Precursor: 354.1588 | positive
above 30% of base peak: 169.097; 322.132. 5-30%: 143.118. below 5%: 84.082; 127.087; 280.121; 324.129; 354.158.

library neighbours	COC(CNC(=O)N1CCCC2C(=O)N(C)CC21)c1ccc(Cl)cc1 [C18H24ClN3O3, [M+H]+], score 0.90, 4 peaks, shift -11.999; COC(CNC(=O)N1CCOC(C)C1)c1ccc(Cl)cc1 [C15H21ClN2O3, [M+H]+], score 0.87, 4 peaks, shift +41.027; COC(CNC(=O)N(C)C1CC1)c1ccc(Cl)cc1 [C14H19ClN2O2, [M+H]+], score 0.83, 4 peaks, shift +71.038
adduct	[M+H]+
candidate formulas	C12H21F2N5O5 (+1.3 ppm), C17H24ClN3O3 (+2.6 ppm), C15H20F5N3O (-3.2 ppm), C12H25Cl2N7O (+5.0 ppm), C21H24NO2P (-8.3 ppm); 54 CHNOPSFCl formulas within 10 ppm
formula	C17H24ClN3O3
fragments	322.132 C16H21ClN3O2+, 169.097 C8H13N2O2+, 143.118 C7H15N2O+
neutral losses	CH4O (methanol) to 322.132
smiles	COC(CNC(=O)N1CCCC(NC(C)=O)C1)c1ccc(Cl)cc1
instrument	Bruker timsTOF Pro 2
collision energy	20 eV
ccs	178.8
